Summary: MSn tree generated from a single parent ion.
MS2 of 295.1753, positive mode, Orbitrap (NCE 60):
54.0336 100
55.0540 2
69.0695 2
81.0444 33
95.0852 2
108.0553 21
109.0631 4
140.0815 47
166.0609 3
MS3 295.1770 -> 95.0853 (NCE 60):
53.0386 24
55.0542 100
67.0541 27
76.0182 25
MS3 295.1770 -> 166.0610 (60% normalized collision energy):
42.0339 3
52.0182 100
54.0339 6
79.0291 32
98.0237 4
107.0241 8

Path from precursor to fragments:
C14H23N4O3+ -(C7H12N4O3)-> C7H11+
C14H23N4O3+ -(C7H15NO)-> C7H8N3O2+
ADDUCT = [M+H]+
FORMULA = C14H22N4O3
NAME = 1-(2,2-dimethyloxan-4-yl)-3-[6-(methoxymethyl)pyrimidin-4-yl]urea
SMILES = COCc1cc(NC(=O)NC2CCOC(C)(C)C2)ncn1
